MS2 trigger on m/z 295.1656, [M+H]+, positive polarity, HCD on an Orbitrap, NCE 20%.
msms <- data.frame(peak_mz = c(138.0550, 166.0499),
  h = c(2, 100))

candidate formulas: C15H22N2O4 (+1.2 ppm), C13H24F2N2OS (+2.0 ppm), C12H23FN2O5 (-2.6 ppm), C10H23ClN6O2 (+4.2 ppm); 12 CHNOPSFCl formulas within 5 ppm
formula: C15H22N2O4
fragments: 166.0499 C8H8NO3+
rdbe: 6
groups: amide; pyridine
smiles: CCC1(NC(=O)Cn2c(C)cc(O)cc2=O)CCOCC1
